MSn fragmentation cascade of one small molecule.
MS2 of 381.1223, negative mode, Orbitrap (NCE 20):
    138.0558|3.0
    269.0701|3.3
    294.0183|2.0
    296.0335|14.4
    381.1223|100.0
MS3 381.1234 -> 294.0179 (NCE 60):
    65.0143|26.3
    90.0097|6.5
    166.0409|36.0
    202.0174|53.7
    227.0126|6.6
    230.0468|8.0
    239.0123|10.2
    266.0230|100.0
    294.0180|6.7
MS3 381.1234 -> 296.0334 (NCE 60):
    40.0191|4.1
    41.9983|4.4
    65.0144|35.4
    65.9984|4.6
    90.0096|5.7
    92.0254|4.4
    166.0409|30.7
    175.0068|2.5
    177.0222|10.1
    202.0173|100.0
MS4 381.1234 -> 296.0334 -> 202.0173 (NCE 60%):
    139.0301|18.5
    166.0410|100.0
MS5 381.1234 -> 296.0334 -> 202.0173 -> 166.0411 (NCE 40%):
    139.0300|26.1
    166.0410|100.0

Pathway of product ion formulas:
C19H18ClN6O- -(C5H13N)-> C14H5ClN5O-
C19H18ClN6O- -(C5H11N)-> C14H7ClN5O-
{"adduct": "[M-H]-", "formula": "C19H19ClN6O", "class": "Isoquinolines and derivatives", "smiles": "C(C)(CN(C)C)Oc1nc(Nc2cc3cccc(Cl)c3cn2)cnc1C#N"}
